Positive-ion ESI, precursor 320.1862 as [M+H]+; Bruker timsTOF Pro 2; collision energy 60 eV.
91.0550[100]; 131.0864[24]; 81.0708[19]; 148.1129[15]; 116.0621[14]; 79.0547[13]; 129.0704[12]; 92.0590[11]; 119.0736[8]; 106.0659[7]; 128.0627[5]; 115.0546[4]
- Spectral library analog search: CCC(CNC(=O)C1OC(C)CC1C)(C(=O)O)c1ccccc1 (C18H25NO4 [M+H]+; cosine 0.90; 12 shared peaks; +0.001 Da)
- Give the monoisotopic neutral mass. 319.1784
- Formulas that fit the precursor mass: C18H25NO4 (+1.8 ppm), C11H22F5N5 (-1.9 ppm), C16H27F2NOS (+2.4 ppm), C15H29NO4S (-8.8 ppm); 20 CHNOPSFCl formulas within 10 ppm
- Determine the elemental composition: C18H25NO4
- Assigned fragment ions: 148.1129 C10H14N+, 131.0864 C10H11+, 129.0704 C10H9+, 119.0736 C8H9N+, 116.0621 C9H8+, 91.0550 C7H7+, 81.0708 C6H9+, 79.0547 C6H7+
- Proposed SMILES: CCC(CNC(=O)C1CCOC(C)C1)(C(=O)O)c1ccccc1
